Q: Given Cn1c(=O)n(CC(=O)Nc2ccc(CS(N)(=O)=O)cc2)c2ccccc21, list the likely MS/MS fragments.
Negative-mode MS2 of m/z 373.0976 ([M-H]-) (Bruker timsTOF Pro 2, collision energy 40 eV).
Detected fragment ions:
61.971; 9.8 | 63.962; 8.9 | 79.981; 100.0 | 147.056; 17.9
Collision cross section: 193.5
